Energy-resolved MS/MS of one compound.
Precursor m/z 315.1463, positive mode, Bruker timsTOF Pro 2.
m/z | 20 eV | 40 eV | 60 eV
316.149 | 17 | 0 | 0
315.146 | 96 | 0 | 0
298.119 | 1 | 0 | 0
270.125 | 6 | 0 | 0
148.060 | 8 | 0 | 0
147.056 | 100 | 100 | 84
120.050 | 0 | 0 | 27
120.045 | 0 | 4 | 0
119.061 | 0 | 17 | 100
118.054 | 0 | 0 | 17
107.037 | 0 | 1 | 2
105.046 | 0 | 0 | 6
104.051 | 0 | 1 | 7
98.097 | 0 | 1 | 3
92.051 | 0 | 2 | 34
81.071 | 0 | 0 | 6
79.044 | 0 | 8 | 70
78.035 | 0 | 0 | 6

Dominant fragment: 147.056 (C8H7N2O+) at low energy, 119.061 (C7H7N2+) at high energy.
ADDUCT	[M+H]+
FRAGMENTS	147.056 C8H7N2O+; 119.061 C7H7N2+; 118.054 C7H6N2+; 92.051 C6H6N+; 79.044 C5H5N+
FORMULA	C16H18N4O3
SMILES	NC(=O)C1(NC(=O)c2cc(-c3ccncc3)on2)CCCCC1
NAME	N-(1-carbamoylcyclohexyl)-5-(pyridin-4-yl)-1,2-oxazole-3-carboxamide
